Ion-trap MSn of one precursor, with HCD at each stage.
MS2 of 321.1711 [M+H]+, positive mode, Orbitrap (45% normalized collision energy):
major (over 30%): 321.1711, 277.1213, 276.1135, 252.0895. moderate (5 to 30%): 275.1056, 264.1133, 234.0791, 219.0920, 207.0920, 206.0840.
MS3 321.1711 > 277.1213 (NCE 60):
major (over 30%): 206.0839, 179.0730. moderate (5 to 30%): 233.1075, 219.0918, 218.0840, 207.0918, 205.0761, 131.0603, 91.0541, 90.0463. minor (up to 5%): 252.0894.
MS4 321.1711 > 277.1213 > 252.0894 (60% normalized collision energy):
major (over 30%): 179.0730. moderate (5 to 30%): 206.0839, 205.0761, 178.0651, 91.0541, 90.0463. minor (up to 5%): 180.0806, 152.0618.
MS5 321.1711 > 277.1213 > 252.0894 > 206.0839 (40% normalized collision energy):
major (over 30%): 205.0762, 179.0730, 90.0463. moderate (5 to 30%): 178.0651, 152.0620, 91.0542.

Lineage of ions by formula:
C19H21N4O+ -(C2H6N)-> C17H15N3O+
FORMULA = C19H20N4O
SMILES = CN(C)Cc1ccc(-c2nc3cccc4c3n2CCNC4=O)cc1
